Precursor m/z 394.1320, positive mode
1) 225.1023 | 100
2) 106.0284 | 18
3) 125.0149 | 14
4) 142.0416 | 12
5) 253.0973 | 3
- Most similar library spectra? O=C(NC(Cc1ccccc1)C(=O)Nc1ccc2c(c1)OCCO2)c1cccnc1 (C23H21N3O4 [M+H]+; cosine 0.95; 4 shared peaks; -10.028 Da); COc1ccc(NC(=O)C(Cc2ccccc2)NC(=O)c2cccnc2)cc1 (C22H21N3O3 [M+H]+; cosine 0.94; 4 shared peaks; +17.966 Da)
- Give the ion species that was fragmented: [M+H]+
- If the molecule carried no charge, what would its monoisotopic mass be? 393.1244
- Formula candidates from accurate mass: C10H25FN5O6PS (0.0 ppm), C13H22ClFN7O2P (+0.5 ppm), C22H20ClN3O2 (+0.8 ppm), C15H17ClFN9O (+4.7 ppm); 67 CHNOPSFCl formulas within 5 ppm
- Formula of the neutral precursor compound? C22H20ClN3O2
- Structure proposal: O=C(NC(Cc1ccccc1)C(=O)NCc1ccccc1Cl)c1cccnc1
- Instrument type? Orbitrap ID-X
- Which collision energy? NCE 30
